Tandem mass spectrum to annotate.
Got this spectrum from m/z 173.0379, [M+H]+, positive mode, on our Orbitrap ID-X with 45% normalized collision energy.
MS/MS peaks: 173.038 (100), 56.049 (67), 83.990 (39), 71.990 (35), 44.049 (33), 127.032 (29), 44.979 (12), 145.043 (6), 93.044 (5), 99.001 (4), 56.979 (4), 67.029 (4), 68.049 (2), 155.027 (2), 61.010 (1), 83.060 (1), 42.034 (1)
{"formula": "C6H8N2O2S", "groups": "carboxylic acid; thiazole", "name": "2-(ethylamino)-1,3-thiazole-4-carboxylic acid", "smiles": "CCNc1nc(C(=O)O)cs1"}
